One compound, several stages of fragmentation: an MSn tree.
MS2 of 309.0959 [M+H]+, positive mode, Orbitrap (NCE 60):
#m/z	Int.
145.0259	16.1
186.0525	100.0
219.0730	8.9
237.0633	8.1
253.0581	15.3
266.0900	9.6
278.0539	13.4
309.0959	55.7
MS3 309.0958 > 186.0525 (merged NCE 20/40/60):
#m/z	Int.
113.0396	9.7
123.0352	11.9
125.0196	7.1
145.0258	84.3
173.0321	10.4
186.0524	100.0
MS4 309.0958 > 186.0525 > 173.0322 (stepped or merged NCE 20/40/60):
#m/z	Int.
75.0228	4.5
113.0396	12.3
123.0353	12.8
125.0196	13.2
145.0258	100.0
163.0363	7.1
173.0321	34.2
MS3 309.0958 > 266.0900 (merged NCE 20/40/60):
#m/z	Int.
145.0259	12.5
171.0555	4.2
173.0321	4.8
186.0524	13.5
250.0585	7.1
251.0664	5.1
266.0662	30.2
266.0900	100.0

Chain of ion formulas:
C14H12F3N4O+ -(CHNO)-> C13H11F3N3+
Formula: C14H11F3N4O
Smiles: Cc1n[nH]c(=O)c2nn(-c3cccc(C(F)(F)F)c3)c(C)c12
